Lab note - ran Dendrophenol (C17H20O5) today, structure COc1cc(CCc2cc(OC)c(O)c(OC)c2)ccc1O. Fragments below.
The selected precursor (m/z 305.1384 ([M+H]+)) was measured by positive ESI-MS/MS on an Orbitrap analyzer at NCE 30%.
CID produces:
91.054	10	C7H7+
93.070	7	C7H9+
119.049	11	C8H7O+
121.064	9	C8H9O+
137.059	17	C8H9O2+
151.075	100	C9H11O2+
181.086	62	C10H13O3+
